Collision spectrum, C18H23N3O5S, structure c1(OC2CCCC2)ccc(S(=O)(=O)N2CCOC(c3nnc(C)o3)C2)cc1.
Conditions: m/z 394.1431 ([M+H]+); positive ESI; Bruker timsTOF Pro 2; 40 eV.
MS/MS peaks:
strong (>30%): 93.0339 [C6H5O+] 156.9957 [C6H5O3S+]
medium (5-30%): 109.0292 121.0401 [C6H5N2O+] 141.0010 [C6H5O2S+] 159.0118 [C6H7O3S+] 170.0932 [C7H12N3O2+]
weak (<5%): 111.0557 [C5H7N2O+] 225.0584 [C11H13O3S+]
CCS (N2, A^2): 194.2
